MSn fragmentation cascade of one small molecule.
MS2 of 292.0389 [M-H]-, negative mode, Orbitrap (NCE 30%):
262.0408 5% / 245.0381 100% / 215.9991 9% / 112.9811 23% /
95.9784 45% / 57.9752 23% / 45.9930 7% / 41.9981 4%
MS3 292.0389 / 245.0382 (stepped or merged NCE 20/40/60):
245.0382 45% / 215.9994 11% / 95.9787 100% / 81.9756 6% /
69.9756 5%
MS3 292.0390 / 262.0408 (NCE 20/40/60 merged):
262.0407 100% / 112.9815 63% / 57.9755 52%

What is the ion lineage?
C12H10N3O4S-, minus HNO2 gives C12H9N2O2S-
C12H10N3O4S-, minus NO gives C12H10N2O3S-
{"formula": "C12H11N3O4S", "smiles": "s1c([N+](=O)[O-])cnc1NC(=O)c1ccc(OCC)cc1"}
